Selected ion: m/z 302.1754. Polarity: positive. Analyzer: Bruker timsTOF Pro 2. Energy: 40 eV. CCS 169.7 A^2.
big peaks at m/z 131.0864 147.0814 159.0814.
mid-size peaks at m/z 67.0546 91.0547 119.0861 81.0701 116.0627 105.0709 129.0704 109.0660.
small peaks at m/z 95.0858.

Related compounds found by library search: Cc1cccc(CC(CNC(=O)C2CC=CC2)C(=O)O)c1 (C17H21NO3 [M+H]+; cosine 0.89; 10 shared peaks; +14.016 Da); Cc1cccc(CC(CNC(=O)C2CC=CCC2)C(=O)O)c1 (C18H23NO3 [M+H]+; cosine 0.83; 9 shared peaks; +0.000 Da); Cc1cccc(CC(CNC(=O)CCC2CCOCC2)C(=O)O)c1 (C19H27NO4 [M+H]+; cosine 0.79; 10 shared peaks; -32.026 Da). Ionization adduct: [M+H]+. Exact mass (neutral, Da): 301.1678. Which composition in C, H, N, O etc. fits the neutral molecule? C18H23NO3. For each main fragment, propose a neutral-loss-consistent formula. 159.0814 C11H11O+, 147.0814 C10H11O+, 131.0864 C10H11+, 119.0861 C9H11+, 116.0627 C9H8+, 91.0547 C7H7+, 81.0701 C6H9+, 67.0546 C5H7+. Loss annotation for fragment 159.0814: C7H13NO2. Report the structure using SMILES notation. Cc1cccc(CC(CNC(=O)CC2C=CCC2)C(=O)O)c1.
